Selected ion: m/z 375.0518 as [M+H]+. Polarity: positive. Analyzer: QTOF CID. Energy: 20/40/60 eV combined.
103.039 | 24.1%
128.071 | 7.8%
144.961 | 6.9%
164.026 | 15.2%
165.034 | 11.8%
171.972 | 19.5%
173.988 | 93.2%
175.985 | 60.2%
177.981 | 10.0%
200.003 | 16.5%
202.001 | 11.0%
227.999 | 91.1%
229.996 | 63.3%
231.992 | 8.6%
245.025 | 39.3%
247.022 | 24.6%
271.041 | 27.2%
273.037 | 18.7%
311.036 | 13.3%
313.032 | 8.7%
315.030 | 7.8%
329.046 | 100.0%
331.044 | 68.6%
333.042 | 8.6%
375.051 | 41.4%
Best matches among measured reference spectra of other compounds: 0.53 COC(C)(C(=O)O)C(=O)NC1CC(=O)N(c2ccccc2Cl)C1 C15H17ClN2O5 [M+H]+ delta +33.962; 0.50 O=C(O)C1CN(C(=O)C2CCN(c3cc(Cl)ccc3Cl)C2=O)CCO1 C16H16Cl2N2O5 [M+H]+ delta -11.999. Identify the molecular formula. C15H16Cl2N2O5. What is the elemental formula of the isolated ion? C15H17Cl2N2O5+. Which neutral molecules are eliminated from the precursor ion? CH2O2 (formic acid (or H2O + CO)) to 329.046. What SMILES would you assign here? COC(C)(C(=O)O)C(=O)NC1CCN(c2ccc(Cl)c(Cl)c2)C1=O. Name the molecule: 2-{[1-(3,4-dichlorophenyl)-2-oxopyrrolidin-3-yl]carbamoyl}-2-methoxy-2-methylacetic acid.
